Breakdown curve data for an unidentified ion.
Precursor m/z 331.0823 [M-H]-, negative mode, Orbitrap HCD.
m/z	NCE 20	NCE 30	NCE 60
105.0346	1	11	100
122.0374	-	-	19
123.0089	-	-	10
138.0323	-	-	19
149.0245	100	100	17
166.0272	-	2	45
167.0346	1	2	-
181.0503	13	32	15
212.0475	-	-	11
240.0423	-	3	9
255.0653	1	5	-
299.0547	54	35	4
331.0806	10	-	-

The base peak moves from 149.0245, C8H5O3-, at the lowest energy to 105.0346, C7H5O-, at the highest.
Question: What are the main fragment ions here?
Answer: 299.0547 C16H11O6-, 212.0475 C13H8O3-, 181.0503 C9H9O4-, 166.0272 C8H6O4-, 149.0245 C8H5O3-, 138.0323 C7H6O3-, 122.0374 C7H6O2-, 105.0346 C7H5O-
Question: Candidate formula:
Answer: C17H16O7
Question: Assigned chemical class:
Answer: Benzene and substituted derivatives / Benzophenones
Question: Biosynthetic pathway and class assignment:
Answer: Polyketides > Aromatic polyketides
Question: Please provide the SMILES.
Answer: COC(=O)c1cc(O)cc(OC)c1C(=O)c1c(O)cc(C)cc1O
Question: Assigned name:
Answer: Sulochrin
